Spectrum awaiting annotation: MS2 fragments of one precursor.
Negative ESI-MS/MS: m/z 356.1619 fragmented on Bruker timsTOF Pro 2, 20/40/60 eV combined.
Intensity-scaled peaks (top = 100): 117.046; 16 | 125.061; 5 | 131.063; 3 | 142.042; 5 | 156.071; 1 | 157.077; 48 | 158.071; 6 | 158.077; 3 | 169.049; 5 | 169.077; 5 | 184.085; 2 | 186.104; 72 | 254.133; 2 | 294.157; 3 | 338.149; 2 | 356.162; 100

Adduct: [M-H]-
Neutral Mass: 357.1689
Formula: C19H23N3O4
Rdbe: 10
Groups: carboxylic acid; amide; benzene ring; pyrrolidine; imidazole
Smiles: O=C(O)CCC1CC(C(=O)N2CCCC2c2nc3ccccc3[nH]2)CO1
